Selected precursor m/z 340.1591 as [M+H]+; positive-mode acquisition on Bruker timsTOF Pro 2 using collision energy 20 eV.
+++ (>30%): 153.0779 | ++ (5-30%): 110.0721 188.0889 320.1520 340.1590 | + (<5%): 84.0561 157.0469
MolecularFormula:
C15H19F2N5O2
Predicted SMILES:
CC(NC(=O)N(C)Cc1cccc(OC(F)F)c1)c1nncn1C
